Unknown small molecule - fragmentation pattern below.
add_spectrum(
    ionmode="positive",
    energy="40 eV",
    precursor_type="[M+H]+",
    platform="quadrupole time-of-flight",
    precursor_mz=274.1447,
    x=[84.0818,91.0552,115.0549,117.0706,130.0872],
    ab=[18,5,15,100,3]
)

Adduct [M+H]+ -> M = 274.1447 - 1.0073 = 273.1374 Da
Formula: C16H19NO3, +3.4 ppm, RDBE 8 (one of 15 candidates at 10 ppm).
Candidate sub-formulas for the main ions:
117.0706 C9H9+, loss of C7H11NO3
115.0549 C9H7+, loss of C7H13NO3
91.0552 C7H7+, loss of C9H13NO3; benzyl/tropylium
84.0818 C5H10N+, loss of C11H10O3
Matched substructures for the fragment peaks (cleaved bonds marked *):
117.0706 *C1CCc2ccccc21
115.0549 *C1CCc2ccccc21
91.0552 *Cc1ccccc1*
84.0818 *NC1(*)CCCC1
Result: 1-(2,3-dihydro-1H-indene-1-amido)cyclopentane-1-carboxylic acid | C16H19NO3 | O=C(NC1(C(=O)O)CCCC1)C1CCc2ccccc21
